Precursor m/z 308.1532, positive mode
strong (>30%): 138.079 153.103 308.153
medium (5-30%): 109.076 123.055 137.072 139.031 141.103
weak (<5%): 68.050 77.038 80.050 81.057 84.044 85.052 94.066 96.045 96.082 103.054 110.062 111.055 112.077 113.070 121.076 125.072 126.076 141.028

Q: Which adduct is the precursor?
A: [M+H]+
Q: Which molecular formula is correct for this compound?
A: C16H22ClN3O
Q: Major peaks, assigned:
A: 153.103 C8H13N2O+, 141.103 C7H13N2O+, 139.031 C8H8Cl+, 137.072 C7H9N2O+, 123.055 C6H7N2O+, 110.062 C6H8NO+, 109.076 C6H9N2+
Q: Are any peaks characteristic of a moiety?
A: 77.038 = phenyl
Q: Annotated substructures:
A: methoxy; secondary amine; benzene ring; pyrazole; aryl chloride
Q: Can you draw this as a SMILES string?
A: C(NCc1c(CC)nn(C)c1OC)c1ccc(C)c(Cl)c1
Q: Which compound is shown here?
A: [(3-chloro-4-methylphenyl)methyl][(3-ethyl-5-methoxy-1-methyl-1H-pyrazol-4-yl)methyl]amine
Q: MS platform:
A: Bruker timsTOF Pro 2
Q: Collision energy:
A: stepped 20/40/60 eV
Q: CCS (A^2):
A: 164.8
